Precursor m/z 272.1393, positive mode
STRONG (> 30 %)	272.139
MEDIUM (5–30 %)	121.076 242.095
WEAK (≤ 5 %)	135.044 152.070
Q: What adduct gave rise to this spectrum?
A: [M+H]+
Q: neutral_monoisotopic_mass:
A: 271.1321
Q: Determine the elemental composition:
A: C15H17N3O2
Q: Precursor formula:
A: C15H18N3O2+
Q: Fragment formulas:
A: 135.044 C8H7O2+, 121.076 C7H9N2+
Q: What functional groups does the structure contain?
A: amide; methoxy; benzene ring; imidazole
Q: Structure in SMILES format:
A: COc1cccc(C(=O)NC2CCc3nc[nH]c3C2)c1
Q: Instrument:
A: Orbitrap ID-X
Q: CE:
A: NCE 15%
